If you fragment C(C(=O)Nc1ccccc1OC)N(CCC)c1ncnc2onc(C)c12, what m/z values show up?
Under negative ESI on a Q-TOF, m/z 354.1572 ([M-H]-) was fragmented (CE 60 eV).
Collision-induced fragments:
m/z: 161.0469,134.0270,107.0369,119.0480,120.0201,147.0313,148.0388,146.0360,122.0354,133.0279,148.0146,149.0468
Int.: 100,79,52,39,38,38,35,31,19,16,14,13
CCS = 195.4
